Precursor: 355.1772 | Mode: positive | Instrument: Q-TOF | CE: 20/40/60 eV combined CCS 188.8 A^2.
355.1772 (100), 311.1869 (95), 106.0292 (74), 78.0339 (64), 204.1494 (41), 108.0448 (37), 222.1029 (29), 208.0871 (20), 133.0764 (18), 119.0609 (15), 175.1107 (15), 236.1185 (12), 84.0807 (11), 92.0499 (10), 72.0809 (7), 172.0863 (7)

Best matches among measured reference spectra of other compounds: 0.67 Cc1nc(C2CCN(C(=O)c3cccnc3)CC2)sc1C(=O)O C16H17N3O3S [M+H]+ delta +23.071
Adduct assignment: [M+H]+
Composition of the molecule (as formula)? C19H22N4O3
Compound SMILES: CCN1CCN(c2ccccc2NC(=O)c2ccc(C(=O)O)nc2)CC1
